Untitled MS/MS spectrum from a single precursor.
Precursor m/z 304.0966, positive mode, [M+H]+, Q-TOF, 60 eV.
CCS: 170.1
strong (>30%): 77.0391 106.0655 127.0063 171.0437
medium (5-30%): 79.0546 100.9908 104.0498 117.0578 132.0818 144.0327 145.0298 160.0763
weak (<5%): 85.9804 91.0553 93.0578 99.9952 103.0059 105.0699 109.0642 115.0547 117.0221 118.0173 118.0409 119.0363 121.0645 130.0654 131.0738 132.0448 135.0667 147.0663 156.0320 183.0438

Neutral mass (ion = [M+H]+): 304.0966 - 1.0073 = 303.0893 Da.
Mass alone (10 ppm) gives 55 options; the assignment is C14H14ClN5O, error +2.1 ppm, RDBE 10.
Main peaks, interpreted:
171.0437 C6H8ClN4+, loss of C8H7NO
160.0763 C10H10NO+, loss of C4H5ClN4
117.0578 C8H7N+, loss of C6H8ClN4O
106.0655 C7H8N+, loss of C7H7ClN4O
104.0498 C7H6N+, loss of C7H9ClN4O
79.0546 C6H7+, loss of C8H8ClN5O
77.0391 C6H5+, loss of C8H10ClN5O; phenyl
Which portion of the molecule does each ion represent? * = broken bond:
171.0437 *CC(*)Nc1ncnc(N)c1Cl
160.0763 *C1CCN(c2ccccc2)C1=O
117.0578 *CCN(*)c1ccccc1
106.0655 *CN(*)c1ccccc1
The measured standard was 3-[(6-amino-5-chloropyrimidin-4-yl)amino]-1-phenylpyrrolidin-2-one (C14H14ClN5O), SMILES Nc1ncnc(NC2CCN(c3ccccc3)C2=O)c1Cl.
